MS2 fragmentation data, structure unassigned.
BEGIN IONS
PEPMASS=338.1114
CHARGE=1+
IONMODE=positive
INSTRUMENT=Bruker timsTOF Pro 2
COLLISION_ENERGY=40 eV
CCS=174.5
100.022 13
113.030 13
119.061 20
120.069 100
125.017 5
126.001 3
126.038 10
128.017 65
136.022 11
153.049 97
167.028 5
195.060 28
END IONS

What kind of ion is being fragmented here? [M+H]+. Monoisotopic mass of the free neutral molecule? 337.1031. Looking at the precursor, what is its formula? C14H20N5OS2+. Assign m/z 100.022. C4H6NS+. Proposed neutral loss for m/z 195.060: C5H9N3S. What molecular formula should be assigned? C14H19N5OS2. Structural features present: amide; thioether; thiazole. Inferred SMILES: C1(N(C(C)=O)c2nc(CSc3nncn3C(C)C)cs2)CC1.
